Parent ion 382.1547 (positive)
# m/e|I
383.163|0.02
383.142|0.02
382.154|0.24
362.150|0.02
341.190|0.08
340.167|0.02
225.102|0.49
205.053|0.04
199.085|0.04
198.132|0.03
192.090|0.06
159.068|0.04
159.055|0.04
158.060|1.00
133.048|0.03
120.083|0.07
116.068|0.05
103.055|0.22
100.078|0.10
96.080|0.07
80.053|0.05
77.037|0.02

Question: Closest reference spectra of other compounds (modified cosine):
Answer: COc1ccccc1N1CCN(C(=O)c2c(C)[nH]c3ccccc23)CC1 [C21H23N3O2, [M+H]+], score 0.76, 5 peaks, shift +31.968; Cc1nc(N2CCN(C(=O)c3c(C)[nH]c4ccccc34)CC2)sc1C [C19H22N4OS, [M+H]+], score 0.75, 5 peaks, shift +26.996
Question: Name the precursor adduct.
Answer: [M+Na]+
Question: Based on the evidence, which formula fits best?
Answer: C19H22FN3O3
Question: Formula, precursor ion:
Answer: C19H22FN3NaO3+
Question: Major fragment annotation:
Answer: 225.102 C14H13N2O+; 192.090 C8H12FN3Na+; 159.068 C10H9NO+; 158.060 C10H8NO+; 120.083 C5H11FNO+; 103.055 C5H8FO+; 100.078 C5H10NO+; 96.080 C6H10N+
Question: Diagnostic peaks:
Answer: 100.078 = methylene-morpholinium
Question: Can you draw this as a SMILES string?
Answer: O=C(C1CC(F)CN1Cc1ncc(-c2ccccc2)o1)N1CCOCC1
Question: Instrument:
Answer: Bruker timsTOF Pro 2
Question: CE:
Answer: 40 eV
Question: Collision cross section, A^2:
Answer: 195.5
